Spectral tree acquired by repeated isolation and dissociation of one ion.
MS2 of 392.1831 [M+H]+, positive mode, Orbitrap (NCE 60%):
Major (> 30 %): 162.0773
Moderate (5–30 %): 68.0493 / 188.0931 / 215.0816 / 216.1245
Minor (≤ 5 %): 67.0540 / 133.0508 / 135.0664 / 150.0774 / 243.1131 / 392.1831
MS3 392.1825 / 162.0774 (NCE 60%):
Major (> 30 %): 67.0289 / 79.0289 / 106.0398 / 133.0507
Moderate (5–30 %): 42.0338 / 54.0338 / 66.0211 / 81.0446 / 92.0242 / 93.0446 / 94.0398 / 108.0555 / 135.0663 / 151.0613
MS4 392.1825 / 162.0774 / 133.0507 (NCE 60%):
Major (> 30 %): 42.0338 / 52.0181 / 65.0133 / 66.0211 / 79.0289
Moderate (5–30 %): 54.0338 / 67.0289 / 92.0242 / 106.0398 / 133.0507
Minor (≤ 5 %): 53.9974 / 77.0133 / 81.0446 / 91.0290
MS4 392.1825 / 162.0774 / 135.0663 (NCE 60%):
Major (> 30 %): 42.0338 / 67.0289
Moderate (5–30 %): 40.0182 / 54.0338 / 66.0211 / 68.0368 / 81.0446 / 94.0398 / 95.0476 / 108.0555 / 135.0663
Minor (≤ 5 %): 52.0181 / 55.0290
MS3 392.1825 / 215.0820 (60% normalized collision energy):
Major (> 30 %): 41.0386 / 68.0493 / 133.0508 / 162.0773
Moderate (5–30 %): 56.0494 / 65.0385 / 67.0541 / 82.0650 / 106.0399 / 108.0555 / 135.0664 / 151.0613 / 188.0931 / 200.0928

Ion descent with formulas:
C20H22N7O2+, minus C13H14N2O2 gives C7H8N5+, minus CH3N gives C6H5N4+
C20H22N7O2+, minus C13H14N2O2 gives C7H8N5+, minus CHN gives C6H7N4+
C20H22N7O2+, minus C8H11N5 gives C12H11N2O2+
1. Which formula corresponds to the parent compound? C20H21N7O2
2. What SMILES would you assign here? Cn1cnc2ncnc(N3CCC(N4CC(=O)N(c5ccccc5)C4=O)CC3)c21
